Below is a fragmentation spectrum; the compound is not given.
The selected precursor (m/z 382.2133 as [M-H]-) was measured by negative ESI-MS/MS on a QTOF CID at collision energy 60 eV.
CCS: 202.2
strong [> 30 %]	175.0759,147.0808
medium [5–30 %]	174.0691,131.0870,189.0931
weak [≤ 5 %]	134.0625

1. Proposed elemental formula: C22H29N3O3
2. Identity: N-(5-cyclopropyl-1-ethyl-1H-pyrazol-3-yl)-1-(3,4-dimethoxyphenyl)cyclopentane-1-carboxamide
3. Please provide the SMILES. CCn1nc(NC(=O)C2(c3ccc(OC)c(OC)c3)CCCC2)cc1C1CC1
